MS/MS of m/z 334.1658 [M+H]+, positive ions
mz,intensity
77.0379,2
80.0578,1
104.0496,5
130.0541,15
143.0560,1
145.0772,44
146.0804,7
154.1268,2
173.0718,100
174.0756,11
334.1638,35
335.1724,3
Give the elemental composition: C19H19N5O. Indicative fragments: 77.0379 = phenyl. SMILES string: Cc1nc2cc(C(=O)NCc3nc4ccccc4n3C)ccc2n1C. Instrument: Bruker timsTOF Pro 2. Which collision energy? stepped 20/40/60 eV. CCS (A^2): 187.9.
